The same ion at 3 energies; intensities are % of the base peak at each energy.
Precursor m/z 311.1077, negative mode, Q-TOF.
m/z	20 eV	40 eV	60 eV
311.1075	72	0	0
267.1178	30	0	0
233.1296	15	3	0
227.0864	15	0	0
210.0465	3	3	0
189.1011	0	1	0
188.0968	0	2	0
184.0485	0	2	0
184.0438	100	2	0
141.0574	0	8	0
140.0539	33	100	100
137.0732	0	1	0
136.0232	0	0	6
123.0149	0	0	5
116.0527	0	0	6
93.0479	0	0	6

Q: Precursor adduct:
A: [M-H]-
Q: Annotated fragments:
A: 267.1178 C13H19N2O2S-; 227.0864 C10H15N2O2S-; 140.0539 C7H10NS-
Q: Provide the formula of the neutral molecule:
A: C14H20N2O4S
Q: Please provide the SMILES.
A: CC(C)Cc1nc(C(=O)N2CCOC(CC(=O)O)C2)cs1
